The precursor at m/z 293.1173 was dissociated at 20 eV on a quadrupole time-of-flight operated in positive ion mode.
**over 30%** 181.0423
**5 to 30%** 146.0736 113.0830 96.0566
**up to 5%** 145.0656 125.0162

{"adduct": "[M+H]+", "neutral_mass": "292.1091", "precursor_ion": "C14H18ClN4O+", "fragments": "181.0423 C10H10ClO+, 145.0656 C10H9O+, 113.0830 C4H9N4+, 96.0566 C4H6N3+", "formula": "C14H17ClN4O", "rdbe": "8", "groups": "secondary amine; benzene ring; aryl chloride", "smiles": "c1nn(C)nc1CNC1CCCOc2c(Cl)cccc21"}
